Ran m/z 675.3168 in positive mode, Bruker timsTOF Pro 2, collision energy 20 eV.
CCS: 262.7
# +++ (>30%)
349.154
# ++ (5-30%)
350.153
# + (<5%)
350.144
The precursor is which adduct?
[2M+Na]+
MolecularFormula:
C19H22N2O3
